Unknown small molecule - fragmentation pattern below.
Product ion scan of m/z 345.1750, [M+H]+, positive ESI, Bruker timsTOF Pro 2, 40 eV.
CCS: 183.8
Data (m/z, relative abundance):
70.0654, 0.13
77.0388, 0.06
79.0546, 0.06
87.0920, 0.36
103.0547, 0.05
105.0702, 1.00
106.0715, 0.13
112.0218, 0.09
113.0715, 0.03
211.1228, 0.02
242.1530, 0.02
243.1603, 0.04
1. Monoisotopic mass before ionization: 344.1671
2. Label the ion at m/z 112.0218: C5H6NS+
3. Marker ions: 77.0388 = phenyl, 70.0654 = pyrrolinium (proline/pyrrolidine immonium)
4. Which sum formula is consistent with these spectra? C18H24N4OS
5. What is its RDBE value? 9
6. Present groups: tertiary amine, urea, benzene ring, pyrrolidine, thiazole
7. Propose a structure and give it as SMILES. Cc1ncsc1CNC(=O)NC1CCN(C(C)c2ccccc2)C1
